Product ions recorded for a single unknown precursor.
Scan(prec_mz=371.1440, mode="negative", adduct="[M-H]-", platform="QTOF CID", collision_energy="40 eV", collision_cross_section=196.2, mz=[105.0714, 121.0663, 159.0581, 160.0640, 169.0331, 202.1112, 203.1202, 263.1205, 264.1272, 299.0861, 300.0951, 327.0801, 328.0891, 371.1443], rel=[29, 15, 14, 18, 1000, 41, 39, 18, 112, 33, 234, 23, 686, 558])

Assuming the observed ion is [M-H]-, M is 371.1440 + 1.0073 = 372.1513 Da.
Filtering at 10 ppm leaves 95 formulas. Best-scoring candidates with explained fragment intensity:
C13H24N8OS2 -0.5 ppm, 100%
C20H24N2O3S +1.4 ppm, 100%
C12H20N8O6 +1.9 ppm, 100%
C15H25ClN6OS +3.7 ppm, 100%
C14H25N6O2PS +4.2 ppm, 100%
No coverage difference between C20H24N2O3S and C12H20N8O6 was observed; formula = C20H24N2O3S (+1.4 ppm, RDBE 10).
Breaking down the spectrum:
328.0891 C17H16N2O3S-, loss of C3H7
300.0951 C16H16N2O2S-, loss of C4H7O
203.1202 C12H15N2O-, loss of C8H8O2S
202.1112 C12H14N2O-, loss of C8H9O2S
169.0331 C8H9O2S-, loss of C12H14N2O
Observed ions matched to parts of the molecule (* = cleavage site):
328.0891 *N1C(=O)CCc2cc(NS(=O)(=O)c3ccc(C)c(C)c3)ccc21
203.1202 *Nc1ccc2c(c1)CCC(=O)N2CCC
202.1112 *Nc1ccc2c(c1)CCC(=O)N2CCC
169.0331 *S(=O)(=O)c1ccc(C)c(C)c1
Result: 3,4-dimethyl-N-(2-oxo-1-propyl-1,2,3,4-tetrahydroquinolin-6-yl)benzene-1-sulfonamide | C20H24N2O3S | CCCN1C(=O)CCc2cc(NS(=O)(=O)c3ccc(C)c(C)c3)ccc21
